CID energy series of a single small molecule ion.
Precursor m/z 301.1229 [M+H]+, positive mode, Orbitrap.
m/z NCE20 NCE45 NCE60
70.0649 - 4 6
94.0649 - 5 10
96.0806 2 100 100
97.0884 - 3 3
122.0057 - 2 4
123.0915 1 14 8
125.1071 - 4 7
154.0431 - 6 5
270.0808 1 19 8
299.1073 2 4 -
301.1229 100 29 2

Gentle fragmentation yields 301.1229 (C14H17N6S+) as the main ion, while stronger fragmentation makes 96.0806 (C6H10N+) the main ion.
Question: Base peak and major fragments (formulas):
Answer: 270.0808 C13H12N5S+, 96.0806 C6H10N+
Question: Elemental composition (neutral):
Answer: C14H16N6S
Question: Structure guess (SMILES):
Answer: CN1CCC(c2nnc3sc(-c4ccncc4)nn23)CC1
